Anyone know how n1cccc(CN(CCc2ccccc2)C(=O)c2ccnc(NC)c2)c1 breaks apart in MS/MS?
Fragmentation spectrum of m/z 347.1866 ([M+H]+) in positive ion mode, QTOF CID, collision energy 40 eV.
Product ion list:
30-100%: 80.051 / 92.050 / 93.058 / 94.066 / 105.071 / 107.061 / 108.069 / 135.056 / 164.083 / 254.129 / 347.187
5-30%: 109.076 / 120.069 / 121.077 / 137.072 / 211.124 / 225.114 / 226.101 / 226.135 / 243.125
